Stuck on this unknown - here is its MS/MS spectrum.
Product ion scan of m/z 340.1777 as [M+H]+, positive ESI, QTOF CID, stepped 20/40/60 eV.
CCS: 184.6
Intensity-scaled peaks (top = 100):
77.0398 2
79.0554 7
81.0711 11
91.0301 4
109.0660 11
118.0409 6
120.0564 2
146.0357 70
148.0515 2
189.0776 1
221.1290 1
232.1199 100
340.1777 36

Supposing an [M+H]+ ion, M works out to 340.1777 - 1.0073 = 339.1704 Da.
Of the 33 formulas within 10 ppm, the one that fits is C18H21N5O2 (+2.6 ppm, RDBE 11).
Key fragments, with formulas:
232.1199 C11H14N5O+, loss of C7H8O
146.0357 C7H4N3O+, loss of C11H18N2O
118.0409 C6H4N3+, loss of C12H18N2O2
109.0660 C7H9O+, loss of C11H13N5O
91.0301 C5H3N2+, loss of C13H19N3O2
81.0711 C6H9+, loss of C12H13N5O2
79.0554 C6H7+, loss of C12H15N5O2
Fragments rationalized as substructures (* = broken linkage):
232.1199 *N1CCN(C(=O)c2cnc3cccnn23)CC1
146.0357 *C(=O)c1cnc2cccnn12
118.0409 *c1cnc2cccnn12
109.0660 *C(=O)C1CC12CCC2
The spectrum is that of 1-{imidazo[1,2-b]pyridazine-3-carbonyl}-4-{spiro[2.3]hexane-1-carbonyl}piperazine, C18H21N5O2, SMILES O=C(c1cnc2cccnn12)N1CCN(C(=O)C2CC23CCC3)CC1.
